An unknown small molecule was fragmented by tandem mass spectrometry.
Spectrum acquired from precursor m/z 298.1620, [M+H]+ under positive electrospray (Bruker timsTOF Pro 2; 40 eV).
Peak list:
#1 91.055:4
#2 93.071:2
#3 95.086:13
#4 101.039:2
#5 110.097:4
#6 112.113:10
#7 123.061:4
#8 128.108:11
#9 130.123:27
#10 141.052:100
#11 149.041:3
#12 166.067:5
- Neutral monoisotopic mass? 297.1540
- Fragmentation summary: 141.052 C8H7F2+, 130.123 C7H16NO+, 128.108 C7H14NO+, 112.113 C7H14N+, 95.086 C7H11+
- What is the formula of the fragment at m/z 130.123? C7H16NO+
- Suggest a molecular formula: C16H21F2NO2
- RDBE: 6
- Annotated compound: 2-[3-(difluoromethyl)phenyl]-1-[(2S,4S)-4-(hydroxymethyl)-2-methylpiperidin-1-yl]ethan-1-one
- Give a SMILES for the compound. CC1CC(CO)CCN1C(=O)Cc1cccc(C(F)F)c1
